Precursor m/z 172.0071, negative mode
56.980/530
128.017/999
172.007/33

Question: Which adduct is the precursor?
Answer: [M-H]-
Question: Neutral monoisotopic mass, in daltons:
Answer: 173.0147
Question: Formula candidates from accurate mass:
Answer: C4H9F2NS2 (-0.4 ppm), C6H7NO3S (-1.7 ppm), C4HF2N5O (-3.1 ppm)
Question: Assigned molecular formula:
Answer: C6H7NO3S
Question: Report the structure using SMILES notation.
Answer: COCc1ncc(C(=O)O)s1
Question: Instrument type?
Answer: Orbitrap ID-X
Question: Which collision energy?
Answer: NCE 15
